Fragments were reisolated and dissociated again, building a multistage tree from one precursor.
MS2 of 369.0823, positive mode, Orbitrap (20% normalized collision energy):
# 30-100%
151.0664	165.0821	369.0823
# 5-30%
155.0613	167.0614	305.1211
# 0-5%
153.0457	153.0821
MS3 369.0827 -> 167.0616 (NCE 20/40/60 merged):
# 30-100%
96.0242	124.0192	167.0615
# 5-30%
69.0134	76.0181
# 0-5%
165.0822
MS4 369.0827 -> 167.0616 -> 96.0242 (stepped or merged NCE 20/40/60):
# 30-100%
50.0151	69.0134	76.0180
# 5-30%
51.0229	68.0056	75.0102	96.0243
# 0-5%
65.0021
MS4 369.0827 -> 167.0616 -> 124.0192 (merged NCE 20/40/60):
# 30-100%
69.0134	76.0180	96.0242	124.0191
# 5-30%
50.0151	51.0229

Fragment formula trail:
C15H15F2N4O3S+ -(C7H7FN2O2S)-> C8H8FN2O+ -(C3H5NO)-> C5H3FN+
C15H15F2N4O3S+ -(C7H7FN2O2S)-> C8H8FN2O+ -(C2H5N)-> C6H3FNO+
Q: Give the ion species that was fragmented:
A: [M+H]+
Q: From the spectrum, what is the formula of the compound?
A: C15H14F2N4O3S
Q: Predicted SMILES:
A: CN1c2ccc(F)cc2N(CCNC(=O)c2ccncc2F)S1(=O)=O
